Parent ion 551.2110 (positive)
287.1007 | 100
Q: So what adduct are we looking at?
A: [2M+Na]+
Q: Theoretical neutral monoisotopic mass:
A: 264.1110
Q: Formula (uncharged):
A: C13H16N2O4
Q: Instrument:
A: Bruker timsTOF Pro 2
Q: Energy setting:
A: 20 eV
Q: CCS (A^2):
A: 216.8
